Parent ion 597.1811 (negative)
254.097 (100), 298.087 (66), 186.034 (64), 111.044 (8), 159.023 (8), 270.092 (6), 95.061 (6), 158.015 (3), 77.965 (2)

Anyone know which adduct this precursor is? [2M-H]-
Determine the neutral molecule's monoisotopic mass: 299.0940
Suggest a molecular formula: C12H17N3O4S
Annotated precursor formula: C24H33N6O8S2-
Assigned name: 2-[(3,5-dimethyl-1H-pyrazol-4-yl)sulfonyl]-2-azaspiro[3.3]heptane-1-carboxylic acid
Enter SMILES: C1CCC12CN(S(=O)(=O)c1c(C)n[nH]c1C)C2C(=O)O
Instrument: Bruker timsTOF Pro 2
Collision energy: 40 eV
Collision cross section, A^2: 239.7
